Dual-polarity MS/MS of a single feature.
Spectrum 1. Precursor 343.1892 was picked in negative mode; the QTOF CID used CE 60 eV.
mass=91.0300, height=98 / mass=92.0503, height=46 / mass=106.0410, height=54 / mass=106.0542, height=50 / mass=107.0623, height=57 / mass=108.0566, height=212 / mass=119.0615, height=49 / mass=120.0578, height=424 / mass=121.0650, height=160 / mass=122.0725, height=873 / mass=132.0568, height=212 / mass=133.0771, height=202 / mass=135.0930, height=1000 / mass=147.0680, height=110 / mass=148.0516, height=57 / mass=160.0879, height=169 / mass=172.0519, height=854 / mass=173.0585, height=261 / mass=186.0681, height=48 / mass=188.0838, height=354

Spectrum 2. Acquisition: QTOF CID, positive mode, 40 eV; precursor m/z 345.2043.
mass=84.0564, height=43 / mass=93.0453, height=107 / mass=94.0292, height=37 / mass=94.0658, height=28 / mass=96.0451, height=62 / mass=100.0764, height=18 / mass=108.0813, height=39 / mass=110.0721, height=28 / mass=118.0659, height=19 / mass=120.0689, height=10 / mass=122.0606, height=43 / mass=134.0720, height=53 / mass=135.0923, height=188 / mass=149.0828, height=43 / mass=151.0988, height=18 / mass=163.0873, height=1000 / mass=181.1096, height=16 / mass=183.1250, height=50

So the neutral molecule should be 344.1965 from 343.1892 as [M-H]-, 344.1970 from 345.2043 as [M+H]+.
Neutral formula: C17H24N6O2. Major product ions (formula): from the [M-H]- precursor, 188.0838 C10H10N3O-; 172.0519 C9H6N3O-; 135.0930 C8H11N2-; 122.0725 C6H8N3-; 120.0578 C6H6N3-. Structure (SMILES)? CC(C)c1ncc(C(=O)N2CC(OC)CC2c2nc(C)n[nH]2)c(C)n1.
